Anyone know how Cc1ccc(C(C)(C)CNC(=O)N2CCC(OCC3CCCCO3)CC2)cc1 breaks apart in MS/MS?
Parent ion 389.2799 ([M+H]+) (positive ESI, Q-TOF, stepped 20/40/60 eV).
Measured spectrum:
over 30% at m/z 84.0821 [C5H10N+],389.2807 [C23H37N2O3+].
5 to 30% at m/z 105.0711 [C8H9+],200.1658 [C11H22NO2+],226.1447 [C12H20NO3+],273.1971 [C17H25N2O+].
up to 5% at m/z 81.0713 [C6H9+],99.0817 [C6H11O+],110.0610 [C6H8NO+].
